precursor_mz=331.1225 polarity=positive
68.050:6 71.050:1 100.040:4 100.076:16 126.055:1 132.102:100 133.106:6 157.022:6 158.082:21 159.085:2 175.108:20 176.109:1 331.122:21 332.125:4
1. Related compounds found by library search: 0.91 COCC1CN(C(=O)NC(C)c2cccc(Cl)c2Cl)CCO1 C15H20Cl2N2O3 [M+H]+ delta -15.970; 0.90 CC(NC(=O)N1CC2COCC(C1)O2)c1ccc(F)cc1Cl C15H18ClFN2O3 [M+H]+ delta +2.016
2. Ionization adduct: [M+H]+
3. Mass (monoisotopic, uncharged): 330.1146
4. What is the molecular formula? C15H20ClFN2O3
5. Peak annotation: 175.108 C7H15N2O3+, 158.082 C7H12NO3+, 157.022 C8H7ClF+, 132.102 C6H14NO2+, 100.076 C5H10NO+
6. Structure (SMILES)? COC1CN(C(=O)NC(C)c2c(F)cccc2Cl)CC1OC
7. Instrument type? Bruker timsTOF Pro 2
8. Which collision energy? 20 eV
9. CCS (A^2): 173.7
